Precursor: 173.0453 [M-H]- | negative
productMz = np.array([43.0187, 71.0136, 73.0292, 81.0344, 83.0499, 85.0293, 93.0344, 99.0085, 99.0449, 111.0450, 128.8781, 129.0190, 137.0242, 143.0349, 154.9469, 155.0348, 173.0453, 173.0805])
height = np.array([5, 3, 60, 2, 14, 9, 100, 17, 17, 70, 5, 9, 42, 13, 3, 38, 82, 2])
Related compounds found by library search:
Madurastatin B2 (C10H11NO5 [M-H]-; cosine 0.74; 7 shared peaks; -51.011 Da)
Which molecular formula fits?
C7H10O5
Write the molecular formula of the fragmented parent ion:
C7H9O5-
Assign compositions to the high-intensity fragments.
155.0348 C7H7O4-, 137.0242 C7H5O3-, 111.0450 C6H7O2-, 99.0449 C5H7O2-, 99.0085 C4H3O3-, 93.0344 C6H5O-, 83.0499 C5H7O-, 73.0292 C3H5O2-
Assign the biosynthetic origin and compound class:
Shikimates and Phenylpropanoids; Phenolic acids (C6-C1)
Functional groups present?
carboxylic acid; alcohol
Identify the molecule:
shikimic acid
Suggested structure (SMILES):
O=C(O)C1=CC(O)C(O)C(O)C1
Which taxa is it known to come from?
Prunus avium, Solanum lycopersicum, among others
Which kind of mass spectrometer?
Orbitrap ID-X
CE:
15% (normalized)
